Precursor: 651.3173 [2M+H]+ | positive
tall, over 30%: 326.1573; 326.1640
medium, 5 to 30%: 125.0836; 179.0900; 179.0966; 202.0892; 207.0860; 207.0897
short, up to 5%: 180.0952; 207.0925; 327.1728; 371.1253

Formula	C17H19N5O2
Name	1-(3-methylphenyl)-4-{4H,5H,6H,7H-[1,2,4]triazolo[1,5-a]pyrimidine-4-carbonyl}pyrrolidin-2-one
Smiles	Cc1cccc(N2CC(C(=O)N3CCCn4ncnc43)CC2=O)c1
Instrument	Bruker timsTOF Pro 2
Collision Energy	40 eV
Ccs	250.6
